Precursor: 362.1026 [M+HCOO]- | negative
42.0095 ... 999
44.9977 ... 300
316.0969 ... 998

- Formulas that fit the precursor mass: C15H16ClN5O (+0.2 ppm), C13H12FN7O2 (+2.4 ppm), C9H17F2N3O7 (+3.0 ppm); 26 CHNOPSFCl formulas within 5 ppm
- Which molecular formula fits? C15H16ClN5O
- Which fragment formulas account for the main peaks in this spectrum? 316.0969 C15H15ClN5O-
- Which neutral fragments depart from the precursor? CH2O2 (formic acid from the adduct) to 316.0969
- Functional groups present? benzene ring; furan; aryl chloride
- What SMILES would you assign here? CCCn1nnnc1NCc1ccc(-c2ccccc2Cl)o1
- Name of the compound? N-{[5-(2-chlorophenyl)furan-2-yl]methyl}-1-propyl-1H-tetrazol-5-amine
- MS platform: Orbitrap ID-X, MSn scans merged into one pseudo-MS2
- Energy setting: stepped or merged NCE 15/20/40/60
